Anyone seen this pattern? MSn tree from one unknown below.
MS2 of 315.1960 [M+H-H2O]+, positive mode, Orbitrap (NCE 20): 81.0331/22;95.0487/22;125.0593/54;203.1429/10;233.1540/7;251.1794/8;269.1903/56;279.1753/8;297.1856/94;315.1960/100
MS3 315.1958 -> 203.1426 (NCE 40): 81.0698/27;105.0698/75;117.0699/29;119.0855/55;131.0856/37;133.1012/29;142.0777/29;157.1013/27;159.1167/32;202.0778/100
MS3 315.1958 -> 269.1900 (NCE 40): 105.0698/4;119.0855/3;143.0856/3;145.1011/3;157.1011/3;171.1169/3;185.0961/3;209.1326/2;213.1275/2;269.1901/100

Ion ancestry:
C20H27O3+ -(C6H8O2)-> C14H19O+
C20H27O3+ -(CH2O2)-> C19H25O+
FORMULA	C20H28O4
SMILES	C1(C)(CCc2ccoc2)C(C)CC(O)C2(C)C(C(=O)O)=CCCC12
NAME	5-[2-(FURAN-3-YL)ETHYL]-8-HYDROXY-5,6,8A-TRIMETHYL-3,4,4A,6,7,8-HEXAHYDRONAPHTHALENE-1-CARBOXYLIC ACID
REPORTED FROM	Duranta erecta, Dodonaea viscosa
